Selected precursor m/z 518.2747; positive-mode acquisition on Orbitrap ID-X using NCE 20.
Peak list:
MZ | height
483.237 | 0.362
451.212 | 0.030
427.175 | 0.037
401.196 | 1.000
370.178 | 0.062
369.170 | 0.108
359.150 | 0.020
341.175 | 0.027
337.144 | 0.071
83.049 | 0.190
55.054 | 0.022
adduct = [M+NH4]+
candidate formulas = C28H36O8 (-0.3 ppm), C23H37ClN4O6 (+1.4 ppm), C30H30F2N4O (+4.2 ppm), C22H38ClN6O3P (-4.6 ppm); 116 CHNOPSFCl formulas within 5 ppm
formula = C28H36O8
fragments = 483.237 C28H35O7+, 401.196 C23H29O6+, 369.170 C22H25O5+, 337.144 C21H21O4+, 83.049 C5H7O+
np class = Shikimates and Phenylpropanoids / Lignans / Dibenzocyclooctadienes lignans
smiles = CC=C(C)C(=O)Oc1c(OC)c(OC)cc2c1-c1c(cc(OC)c(OC)c1OC)CC(C)(O)C(C)C2
